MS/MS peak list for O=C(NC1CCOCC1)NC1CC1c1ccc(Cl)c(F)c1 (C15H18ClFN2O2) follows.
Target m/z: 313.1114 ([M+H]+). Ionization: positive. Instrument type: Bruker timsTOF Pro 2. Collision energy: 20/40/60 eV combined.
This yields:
Mass|Relative
186.049|100
143.006|43
134.053|39
102.092|30
133.045|22
169.022|12
85.065|10
151.080|5
171.025|5
313.112|3
107.030|3
67.055|2
150.072|2
Ion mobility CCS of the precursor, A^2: 173.3
